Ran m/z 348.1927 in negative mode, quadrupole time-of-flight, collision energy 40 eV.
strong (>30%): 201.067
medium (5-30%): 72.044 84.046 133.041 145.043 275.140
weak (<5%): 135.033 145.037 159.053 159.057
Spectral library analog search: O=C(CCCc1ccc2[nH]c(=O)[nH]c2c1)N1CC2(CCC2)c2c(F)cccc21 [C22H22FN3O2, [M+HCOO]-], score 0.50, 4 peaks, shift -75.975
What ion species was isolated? [M-H]-
Neutral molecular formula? C18H27N3O4
For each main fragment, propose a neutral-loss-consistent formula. 201.067 C11H9N2O2-, 133.041 C7H5N2O-, 72.044 C3H6NO-
Candidate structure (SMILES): CNC(=O)CC1(O)CCCN(C(=O)c2cccnc2OCC(C)C)C1
What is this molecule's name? 2-{3-hydroxy-1-[2-(2-methylpropoxy)pyridine-3-carbonyl]piperidin-3-yl}-N-methylacetamide
